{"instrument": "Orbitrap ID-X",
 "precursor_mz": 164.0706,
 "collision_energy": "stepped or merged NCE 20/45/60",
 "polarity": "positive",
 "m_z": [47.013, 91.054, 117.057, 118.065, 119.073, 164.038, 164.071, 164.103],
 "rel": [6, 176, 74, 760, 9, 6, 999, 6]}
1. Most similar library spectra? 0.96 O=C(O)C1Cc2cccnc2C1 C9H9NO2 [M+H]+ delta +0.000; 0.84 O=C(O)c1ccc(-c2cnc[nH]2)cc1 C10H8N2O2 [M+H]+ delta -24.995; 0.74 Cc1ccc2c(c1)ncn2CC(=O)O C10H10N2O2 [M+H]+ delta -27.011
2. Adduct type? [M+H]+
3. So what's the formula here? C9H9NO2
4. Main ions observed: 118.065 C8H8N+, 117.057 C8H7N+, 91.054 C7H7+
5. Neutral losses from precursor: CH2O2 (formic acid (or H2O + CO)) to 118.065
6. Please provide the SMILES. O=C(O)C1Cc2ccncc2C1
